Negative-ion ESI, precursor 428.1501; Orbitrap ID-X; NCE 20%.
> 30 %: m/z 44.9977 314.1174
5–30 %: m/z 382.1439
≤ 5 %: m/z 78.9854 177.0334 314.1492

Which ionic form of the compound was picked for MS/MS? [M+HCOO]-. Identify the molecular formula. C17H25N3O5S. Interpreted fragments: 382.1439 C17H24N3O5S-; 314.1174 C13H20N3O4S-. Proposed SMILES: c1ccc(C(=O)N2CCCCC2C(=O)NCCN2CCS(=O)(=O)CC2)o1.
